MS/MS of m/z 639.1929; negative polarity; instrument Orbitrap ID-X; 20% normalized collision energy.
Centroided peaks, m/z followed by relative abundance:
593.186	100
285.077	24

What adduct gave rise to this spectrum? [M+HCOO]-. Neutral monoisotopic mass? 594.1949. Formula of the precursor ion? C29H35O16-. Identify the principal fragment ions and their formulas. 593.186 C28H33O14-; 285.077 C16H13O5-. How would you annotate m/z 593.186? C28H33O14-. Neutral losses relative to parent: CH2O2 (formic acid from the adduct) to 593.186. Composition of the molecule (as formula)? C28H34O14. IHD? 12. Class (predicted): Flavonoids. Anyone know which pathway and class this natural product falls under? Shikimates and Phenylpropanoids > Flavonoids > Flavanones. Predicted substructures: ketone; phenol; alcohol; methoxy; glycoside; benzene ring. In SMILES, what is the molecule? c1(C2CC(=O)c3c(O)cc(OC4OC(CO)C(O)C(O)C4OC4OC(C)C(O)C(O)C4O)cc3O2)ccc(OC)cc1. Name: Poncirin.
